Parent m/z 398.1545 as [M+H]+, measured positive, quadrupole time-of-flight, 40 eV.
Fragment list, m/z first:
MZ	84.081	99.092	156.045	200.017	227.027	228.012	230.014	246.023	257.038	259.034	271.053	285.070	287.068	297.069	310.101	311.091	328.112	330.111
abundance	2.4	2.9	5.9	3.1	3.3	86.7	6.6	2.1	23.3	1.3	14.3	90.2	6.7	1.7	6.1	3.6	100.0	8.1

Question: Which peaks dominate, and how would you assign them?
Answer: 328.112 C17H18N3O2S+, 310.101 C17H16N3OS+, 285.070 C15H13N2O2S+, 271.053 C14H11N2O2S+, 257.038 C13H9N2O2S+, 228.012 C12H6NO2S+, 227.027 C12H7N2OS+, 200.017 C11H6NOS+
Question: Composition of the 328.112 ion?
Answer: C17H18N3O2S+
Question: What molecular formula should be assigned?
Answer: C21H23N3O3S
Question: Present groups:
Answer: amide, benzene ring, furan, thiazole
Question: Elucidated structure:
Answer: CC(C)C(=O)N1CCCN(C(=O)c2csc(-c3cc4ccccc4o3)n2)CC1
